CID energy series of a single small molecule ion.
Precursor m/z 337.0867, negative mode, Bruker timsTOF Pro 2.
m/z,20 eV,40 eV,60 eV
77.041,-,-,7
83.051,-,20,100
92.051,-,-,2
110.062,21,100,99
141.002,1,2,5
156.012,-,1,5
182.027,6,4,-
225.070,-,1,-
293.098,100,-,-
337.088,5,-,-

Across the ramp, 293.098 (C14H17N2O3S-) is the base peak at the low end and 83.051 (C5H7O-) at the high end.
- How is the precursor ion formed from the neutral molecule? [M-H]-
- Which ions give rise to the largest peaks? 293.098 C14H17N2O3S-; 110.062 C6H8NO-; 83.051 C5H7O-
- Based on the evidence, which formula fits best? C15H18N2O5S
- Translate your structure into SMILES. O=C(O)C1(C(=O)N2CCN(S(=O)(=O)c3ccccc3)CC2)CC1
